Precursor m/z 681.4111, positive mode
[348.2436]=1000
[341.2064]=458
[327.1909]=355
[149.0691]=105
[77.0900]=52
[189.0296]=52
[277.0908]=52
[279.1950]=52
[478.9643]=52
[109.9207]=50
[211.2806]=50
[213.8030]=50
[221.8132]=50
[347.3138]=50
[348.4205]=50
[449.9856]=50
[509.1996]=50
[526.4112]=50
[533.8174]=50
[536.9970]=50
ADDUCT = [2M+H]+
NEUTRAL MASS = 340.2012
FORMULA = C18H24N6O
SMILES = C1(Nc2ccc(C)nn2)CCN(C(=O)c2ccc(N(C)C)nc2)CC1
NAME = N-{1-[6-(dimethylamino)pyridine-3-carbonyl]piperidin-4-yl}-6-methylpyridazin-3-amine
INSTRUMENT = Bruker timsTOF Pro 2
COLLISION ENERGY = stepped 20/40/60 eV
CCS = 252.4
